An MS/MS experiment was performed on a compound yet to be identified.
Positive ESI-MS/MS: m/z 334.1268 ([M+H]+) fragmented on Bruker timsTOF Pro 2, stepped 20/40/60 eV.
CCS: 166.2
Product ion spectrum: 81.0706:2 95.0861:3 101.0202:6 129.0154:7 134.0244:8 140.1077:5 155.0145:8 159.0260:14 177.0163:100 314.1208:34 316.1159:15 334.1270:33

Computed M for [M+H]+: 334.1268 - 1.0073 = 333.1195
Accurate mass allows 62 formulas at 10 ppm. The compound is C15H18F3NO4 (+2.2 ppm, 6 rings plus double bonds).
Going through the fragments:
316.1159 C15H17F3NO3+, loss of water (H2O)
314.1208 C15H18F2NO4+, loss of hydrogen fluoride (FH)
177.0163 C7H4F3O2+, loss of C8H15NO2
140.1077 C8H14NO+, loss of C7H5F3O3
101.0202 C5H3F2+, loss of C10H16FNO4
Formula C15H18F3NO4 - structure C(=O)(O)CC1CCCN(C(=O)c2c(C(F)(F)F)coc2C)CC1.
